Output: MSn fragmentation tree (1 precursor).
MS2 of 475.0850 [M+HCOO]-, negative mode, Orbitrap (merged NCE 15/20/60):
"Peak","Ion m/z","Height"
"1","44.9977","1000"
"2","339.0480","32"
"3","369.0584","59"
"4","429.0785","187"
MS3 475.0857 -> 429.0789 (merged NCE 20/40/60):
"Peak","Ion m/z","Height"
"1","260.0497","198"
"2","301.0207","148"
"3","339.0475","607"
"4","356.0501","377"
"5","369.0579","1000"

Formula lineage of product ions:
C21H20ClN4O5S- -(CH2O2)-> C20H18ClN4O3S-
1. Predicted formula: C20H19ClN4O3S
2. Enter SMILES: COC(=O)CC1N=C(c2ccc(Cl)cc2)c2c(sc(CO)c2C)-n2c(C)nnc21
